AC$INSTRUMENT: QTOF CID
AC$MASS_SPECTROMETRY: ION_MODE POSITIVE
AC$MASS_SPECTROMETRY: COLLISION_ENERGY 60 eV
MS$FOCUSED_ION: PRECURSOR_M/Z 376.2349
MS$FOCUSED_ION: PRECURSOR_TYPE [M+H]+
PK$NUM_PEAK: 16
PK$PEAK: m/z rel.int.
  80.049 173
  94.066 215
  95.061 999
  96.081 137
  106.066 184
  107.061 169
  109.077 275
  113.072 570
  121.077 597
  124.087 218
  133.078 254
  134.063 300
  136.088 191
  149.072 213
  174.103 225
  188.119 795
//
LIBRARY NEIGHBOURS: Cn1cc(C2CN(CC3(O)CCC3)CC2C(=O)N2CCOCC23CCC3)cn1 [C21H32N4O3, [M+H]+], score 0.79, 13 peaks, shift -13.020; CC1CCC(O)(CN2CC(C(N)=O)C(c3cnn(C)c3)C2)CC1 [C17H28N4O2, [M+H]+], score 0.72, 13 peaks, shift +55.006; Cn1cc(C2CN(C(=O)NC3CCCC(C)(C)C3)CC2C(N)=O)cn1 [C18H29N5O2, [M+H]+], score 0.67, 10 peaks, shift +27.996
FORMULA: C19H29N5O3
GROUPS: amide, lactam, alcohol, tertiary amine, piperazine, pyrrolidine, pyrazole
SMILES: CN1CCN(C(=O)C2CN(CC3(O)CCC3)CC2c2cnn(C)c2)CC1=O
